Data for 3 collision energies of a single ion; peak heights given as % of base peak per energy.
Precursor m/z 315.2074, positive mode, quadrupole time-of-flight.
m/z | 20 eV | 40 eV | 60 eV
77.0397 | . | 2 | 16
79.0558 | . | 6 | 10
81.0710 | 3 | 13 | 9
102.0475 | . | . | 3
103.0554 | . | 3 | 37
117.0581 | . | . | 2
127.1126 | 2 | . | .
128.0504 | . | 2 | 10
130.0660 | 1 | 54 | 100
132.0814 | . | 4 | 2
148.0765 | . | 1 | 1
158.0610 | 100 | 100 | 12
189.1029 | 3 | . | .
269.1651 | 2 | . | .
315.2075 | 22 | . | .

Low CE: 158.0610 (C10H8NO+) most intense. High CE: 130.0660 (C9H8N+) most intense.
Adduct: [M+H]+
Fragments: 158.0610 C10H8NO+; 130.0660 C9H8N+; 128.0504 C9H6N+; 81.0710 C6H9+; 79.0558 C6H7+; 77.0397 C6H5+
Formula: C19H26N2O2
Smiles: CCOC1CC(N(C)C(=O)c2cccc3c2ccn3C)C1(C)C
Name: N-(3-ethoxy-2,2-dimethylcyclobutyl)-N,1-dimethyl-1H-indole-4-carboxamide
